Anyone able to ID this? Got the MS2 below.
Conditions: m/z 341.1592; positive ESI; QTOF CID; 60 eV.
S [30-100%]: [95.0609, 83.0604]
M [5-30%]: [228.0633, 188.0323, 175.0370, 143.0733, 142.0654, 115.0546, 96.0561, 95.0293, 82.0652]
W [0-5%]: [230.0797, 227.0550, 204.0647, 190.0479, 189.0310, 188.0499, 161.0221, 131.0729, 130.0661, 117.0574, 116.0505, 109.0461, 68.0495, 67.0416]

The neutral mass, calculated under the [M+H]+ assumption, is 341.1592 - 1.0073 = 340.1519 Da.
Formula: C16H19F3N4O, +2.4 ppm, RDBE 8 (one of 49 candidates at 10 ppm).
Main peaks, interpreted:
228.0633 C11H9F3NO+, loss of C5H11N3
188.0323 C8H5F3NO+, loss of C8H15N3
175.0370 C8H6F3O+, loss of C8H14N4
142.0654 C10H8N+, loss of C6H12F3N3O
115.0546 C9H7+, loss of C7H13F3N4O
96.0561 C4H6N3+, loss of C12H14F3NO
95.0609 C5H7N2+, loss of C11H13F3N2O
83.0604 C4H7N2+, loss of C12H13F3N2O
82.0652 C5H8N+, loss of C11H12F3N3O
Suggested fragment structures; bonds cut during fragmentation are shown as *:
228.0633 *C1CCN(c2cccc(OC(F)(F)F)c2)C1
142.0654 *c1cccc(N2CCC(*)C2)c1
96.0561 *NCc1ccnn1*
95.0609 *Cc1ccnn1C
Final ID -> n1(C)nccc1CNC1CCN(c2cccc(OC(F)(F)F)c2)C1 | C16H19F3N4O
This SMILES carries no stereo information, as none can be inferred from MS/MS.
